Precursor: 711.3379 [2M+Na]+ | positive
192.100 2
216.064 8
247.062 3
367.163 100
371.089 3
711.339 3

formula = C19H24N2O4
fragments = 367.163 C19H24N2NaO4+, 216.064 C10H11NNaO3+
smiles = Cc1ccccc1C(=O)NCC(=O)N1C(C(=O)O)CC2CCCCC21
instrument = Bruker timsTOF Pro 2
collision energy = stepped 20/40/60 eV
ccs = 250.1
